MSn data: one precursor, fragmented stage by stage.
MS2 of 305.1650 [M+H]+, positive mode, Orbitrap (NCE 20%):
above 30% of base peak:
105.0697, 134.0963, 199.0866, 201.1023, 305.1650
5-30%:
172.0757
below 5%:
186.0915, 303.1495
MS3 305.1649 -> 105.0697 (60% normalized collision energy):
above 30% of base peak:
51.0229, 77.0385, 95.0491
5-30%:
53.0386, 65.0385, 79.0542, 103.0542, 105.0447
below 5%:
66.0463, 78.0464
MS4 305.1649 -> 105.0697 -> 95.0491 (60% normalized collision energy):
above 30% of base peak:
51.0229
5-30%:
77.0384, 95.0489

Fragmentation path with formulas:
C20H21N2O+ -(C12H12N2O)-> C8H9+
Q: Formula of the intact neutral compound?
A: C20H20N2O
Q: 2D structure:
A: Cc1ccc(CN2CCc3[nH]c4ccccc4c(=O)c3C2)cc1
